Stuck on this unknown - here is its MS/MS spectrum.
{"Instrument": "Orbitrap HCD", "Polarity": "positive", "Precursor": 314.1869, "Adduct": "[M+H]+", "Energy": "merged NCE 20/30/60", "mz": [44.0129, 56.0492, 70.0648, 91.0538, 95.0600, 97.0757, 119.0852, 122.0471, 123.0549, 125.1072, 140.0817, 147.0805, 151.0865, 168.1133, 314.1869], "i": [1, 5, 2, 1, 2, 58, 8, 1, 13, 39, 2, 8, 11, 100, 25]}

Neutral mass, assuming [M+H]+: 314.1869 - 1.0073 = 313.1796 Da.
How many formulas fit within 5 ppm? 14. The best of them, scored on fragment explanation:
C15H24FN3O3 -1.7 ppm, 100%
C18H23N3O2 +1.9 ppm, 100%
C13H24ClN7 +4.6 ppm, 53%
Rather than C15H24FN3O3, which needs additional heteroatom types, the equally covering C18H23N3O2 is selected (+1.9 ppm, RDBE 9).
Here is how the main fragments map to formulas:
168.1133 C8H14N3O+, loss of C10H10O
151.0865 C8H11N2O+, loss of C10H13NO
147.0805 C10H11O+, loss of C8H13N3O
125.1072 C7H13N2+, loss of C11H11NO2
123.0549 C6H7N2O+, loss of C12H17NO
119.0852 C9H11+, loss of C9H13N3O2
97.0757 C5H9N2+, loss of C13H15NO2
Structural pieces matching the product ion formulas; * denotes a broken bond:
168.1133 *NC(=O)c1c(C)nn(CC)c1C
151.0865 *C(=O)c1c(C)nn(CC)c1C
147.0805 *C1COc2c1ccc(C)c2C
125.1072 *c1c(C)nn(CC)c1C
Identified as c1(C)c(C)ccc2c1OCC2NC(=O)c1c(C)nn(CC)c1C (molecular formula C18H23N3O2).
